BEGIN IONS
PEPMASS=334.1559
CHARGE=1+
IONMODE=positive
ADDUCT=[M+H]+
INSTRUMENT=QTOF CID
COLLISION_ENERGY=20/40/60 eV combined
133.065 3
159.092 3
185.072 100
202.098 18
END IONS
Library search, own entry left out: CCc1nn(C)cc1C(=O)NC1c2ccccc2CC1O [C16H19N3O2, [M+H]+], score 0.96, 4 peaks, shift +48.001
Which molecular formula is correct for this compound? C20H19N3O2
Label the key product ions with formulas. 202.098 C11H12N3O+, 185.072 C11H9N2O+, 133.065 C9H9O+
Compound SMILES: Cn1ncc(C(=O)NC2c3ccccc3CC2O)c1-c1ccccc1
